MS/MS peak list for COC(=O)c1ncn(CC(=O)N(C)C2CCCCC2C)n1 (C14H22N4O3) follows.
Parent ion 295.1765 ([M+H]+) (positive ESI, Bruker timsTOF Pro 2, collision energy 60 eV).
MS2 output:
67.054 5
72.045 76
82.065 7
84.081 21
93.071 10
95.086 77
96.020 24
97.102 71
109.050 20
110.035 4
110.097 3
126.128 76
139.062 12
140.142 9
167.057 100
185.068 5
